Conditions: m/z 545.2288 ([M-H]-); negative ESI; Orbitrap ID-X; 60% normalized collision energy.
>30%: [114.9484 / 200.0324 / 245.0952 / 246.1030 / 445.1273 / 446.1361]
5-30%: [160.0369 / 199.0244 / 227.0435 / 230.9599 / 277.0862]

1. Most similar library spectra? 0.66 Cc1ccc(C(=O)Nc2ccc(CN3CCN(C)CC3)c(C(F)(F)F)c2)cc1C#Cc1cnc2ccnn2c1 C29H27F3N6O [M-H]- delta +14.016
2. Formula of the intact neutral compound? C30H29F3N6O
3. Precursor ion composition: C30H28F3N6O-
4. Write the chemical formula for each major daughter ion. 246.1030 C16H12N3-, 227.0435 C10H6F3N2O-, 200.0324 C9H5F3NO-
5. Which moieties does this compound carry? amide, tertiary amine, benzene ring, piperazine, pyrazole, pyrimidine, trifluoromethyl
6. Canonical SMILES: C(c1cc(NC(=O)c2ccc(CC)c(C#Cc3cnc4ccnn4c3)c2)cc(C(F)(F)F)c1)N1CCN(C)CC1
